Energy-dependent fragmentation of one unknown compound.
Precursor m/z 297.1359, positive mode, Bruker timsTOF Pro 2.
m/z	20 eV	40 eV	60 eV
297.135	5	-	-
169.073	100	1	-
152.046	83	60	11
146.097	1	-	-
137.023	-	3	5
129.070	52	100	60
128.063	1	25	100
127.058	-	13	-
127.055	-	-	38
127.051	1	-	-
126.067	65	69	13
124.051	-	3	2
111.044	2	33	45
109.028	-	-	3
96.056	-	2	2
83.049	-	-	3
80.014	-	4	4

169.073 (C6H9N4O2+) rules the low-energy spectrum, and 128.063 (C10H8+) rules the high-energy one.
1. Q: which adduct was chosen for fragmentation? [M+H]+
2. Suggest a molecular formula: C16H16N4O2
3. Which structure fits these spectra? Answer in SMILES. C(=O)(Nc1ccc(OC)nn1)N1C2CCC1c1ccccc12
4. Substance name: N-(6-methoxypyridazin-3-yl)-11-azatricyclo[6.2.1.0,2,7]undeca-2,4,6-triene-11-carboxamide
